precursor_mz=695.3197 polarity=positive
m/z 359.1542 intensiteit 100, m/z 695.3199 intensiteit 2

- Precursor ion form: [2M+Na]+
- Formula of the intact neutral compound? C18H22F2N2O2
- how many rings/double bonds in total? 8
- Instrument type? Bruker timsTOF Pro 2
- Energy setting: 20 eV
- CCS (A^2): 266.4
